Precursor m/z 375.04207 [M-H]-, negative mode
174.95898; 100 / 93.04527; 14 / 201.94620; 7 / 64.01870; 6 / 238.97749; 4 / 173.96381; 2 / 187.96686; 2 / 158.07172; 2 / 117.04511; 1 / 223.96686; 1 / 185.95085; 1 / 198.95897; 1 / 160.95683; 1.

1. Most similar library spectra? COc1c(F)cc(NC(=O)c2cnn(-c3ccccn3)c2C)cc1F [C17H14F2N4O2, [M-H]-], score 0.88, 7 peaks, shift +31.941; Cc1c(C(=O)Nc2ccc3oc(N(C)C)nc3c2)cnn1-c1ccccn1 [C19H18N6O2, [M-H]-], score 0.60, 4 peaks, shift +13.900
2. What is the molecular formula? C17H14Cl2N4O2
3. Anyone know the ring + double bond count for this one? 12
4. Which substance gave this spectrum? N-(3,5-dichloro-4-methoxyphenyl)-5-methyl-1-(pyridin-2-yl)-1H-pyrazole-4-carboxamide
5. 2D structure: COc1c(Cl)cc(NC(=O)c2cnn(-c3ccccn3)c2C)cc1Cl
6. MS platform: Orbitrap ID-X
7. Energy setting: 60% (normalized)
